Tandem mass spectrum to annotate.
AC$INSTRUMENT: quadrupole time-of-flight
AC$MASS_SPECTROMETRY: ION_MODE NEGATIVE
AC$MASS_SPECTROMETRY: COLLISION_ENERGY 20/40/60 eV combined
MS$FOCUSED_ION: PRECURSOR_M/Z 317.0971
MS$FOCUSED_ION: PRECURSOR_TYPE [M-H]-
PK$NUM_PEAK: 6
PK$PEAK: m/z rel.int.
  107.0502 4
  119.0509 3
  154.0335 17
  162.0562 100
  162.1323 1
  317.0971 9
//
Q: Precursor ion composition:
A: C16H17N2O3S-
Q: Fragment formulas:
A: 162.0562 C9H8NO2-, 154.0335 C7H8NOS-, 107.0502 C7H7O-
Q: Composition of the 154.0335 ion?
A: C7H8NOS-
Q: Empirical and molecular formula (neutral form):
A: C16H18N2O3S
Q: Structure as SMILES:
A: O=C(NCCc1cccc(O)c1)c1cnc(C2CCCO2)s1
